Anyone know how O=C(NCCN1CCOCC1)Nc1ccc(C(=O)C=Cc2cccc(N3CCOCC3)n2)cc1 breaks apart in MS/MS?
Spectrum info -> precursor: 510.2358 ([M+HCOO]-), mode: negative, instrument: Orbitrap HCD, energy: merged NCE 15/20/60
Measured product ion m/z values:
above 30% of base peak	464.2288 [C25H30N5O4-],308.1392 [C18H18N3O2-]
5-30%	239.0817 [C14H11N2O2-],92.0501 [C6H6N-]
below 5%	278.1289 [C17H16N3O-],264.1133 [C16H14N3O-]
